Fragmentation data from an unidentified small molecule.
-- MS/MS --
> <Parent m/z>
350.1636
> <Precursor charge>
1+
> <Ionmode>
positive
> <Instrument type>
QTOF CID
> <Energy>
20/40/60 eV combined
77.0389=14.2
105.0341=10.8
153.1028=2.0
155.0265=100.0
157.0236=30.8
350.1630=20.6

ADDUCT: [M+H]+
FRAGMENTS: 155.0265 C8H8ClO+, 105.0341 C7H5O+, 77.0389 C6H5+
FORMULA: C18H24ClN3O2
NAME: (2S,3S)-1-[(3-chloro-4-methoxyphenyl)methyl]-3-(5-ethyl-1,3,4-oxadiazol-2-yl)-2-methylpiperidine
SMILES: CCc1nnc(C2CCCN(Cc3ccc(OC)c(Cl)c3)C2C)o1
